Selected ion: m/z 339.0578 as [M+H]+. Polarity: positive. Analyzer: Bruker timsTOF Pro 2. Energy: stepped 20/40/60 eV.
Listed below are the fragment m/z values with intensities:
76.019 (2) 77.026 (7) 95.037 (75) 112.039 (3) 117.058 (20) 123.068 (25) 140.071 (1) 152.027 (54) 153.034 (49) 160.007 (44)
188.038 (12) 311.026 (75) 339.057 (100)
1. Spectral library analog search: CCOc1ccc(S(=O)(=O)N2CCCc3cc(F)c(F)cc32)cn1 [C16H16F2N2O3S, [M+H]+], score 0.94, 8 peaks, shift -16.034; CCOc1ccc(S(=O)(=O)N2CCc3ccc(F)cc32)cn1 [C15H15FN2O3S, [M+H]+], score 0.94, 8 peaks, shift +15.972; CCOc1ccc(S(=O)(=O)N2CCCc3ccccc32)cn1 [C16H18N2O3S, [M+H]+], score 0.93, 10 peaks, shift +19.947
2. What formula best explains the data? C15H15ClN2O3S
3. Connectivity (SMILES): CCOc1ccc(S(=O)(=O)N2CCc3ccc(Cl)cc32)cn1
4. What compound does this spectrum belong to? 6-chloro-1-[(6-ethoxypyridin-3-yl)sulfonyl]-2,3-dihydro-1H-indole
